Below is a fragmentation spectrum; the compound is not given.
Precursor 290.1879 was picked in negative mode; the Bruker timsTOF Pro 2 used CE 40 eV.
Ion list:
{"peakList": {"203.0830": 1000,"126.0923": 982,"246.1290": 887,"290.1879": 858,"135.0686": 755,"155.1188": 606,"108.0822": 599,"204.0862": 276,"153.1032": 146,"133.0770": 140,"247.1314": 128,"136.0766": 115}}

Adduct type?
[M-H]-
Neutral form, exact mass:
291.1947
Precursor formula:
C16H24N3O2-
Base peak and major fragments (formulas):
203.0830 C11H11N2O2-, 155.1188 C8H15N2O-, 153.1032 C8H13N2O-, 136.0766 C8H10NO-, 135.0686 C8H9NO-, 133.0770 C8H9N2-, 126.0923 C7H12NO-, 108.0822 C7H10N-
Give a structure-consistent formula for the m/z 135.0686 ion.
C8H9NO-
Which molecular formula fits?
C16H25N3O2
Give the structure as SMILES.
CC(C)CC1C(=O)NCCN1C(=O)c1cc[nH]c1C(C)C
